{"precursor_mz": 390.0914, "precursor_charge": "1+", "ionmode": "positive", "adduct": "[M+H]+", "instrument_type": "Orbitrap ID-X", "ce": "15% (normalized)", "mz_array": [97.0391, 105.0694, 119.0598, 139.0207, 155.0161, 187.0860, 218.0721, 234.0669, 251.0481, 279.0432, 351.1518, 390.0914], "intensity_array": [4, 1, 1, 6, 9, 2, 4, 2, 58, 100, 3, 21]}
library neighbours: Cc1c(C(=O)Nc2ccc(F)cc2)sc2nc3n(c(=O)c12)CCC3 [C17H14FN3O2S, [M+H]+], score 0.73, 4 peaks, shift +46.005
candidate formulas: C18H16FN3O4S (-1.1 ppm), C11H16FN9O2S2 (-2.9 ppm), C11H22ClFN5O3PS (-3.2 ppm), C11H18F6NO5P (+3.7 ppm), C16H16ClN7OS (+4.0 ppm); 86 CHNOPSFCl formulas within 5 ppm
formula: C18H16FN3O4S
fragments: 279.0432 C12H11N2O4S+; 251.0481 C11H11N2O3S+; 155.0161 C7H7O2S+
smiles: Cc1ccc(S(=O)(=O)n2ccn(CC(=O)Nc3cccc(F)c3)c2=O)cc1
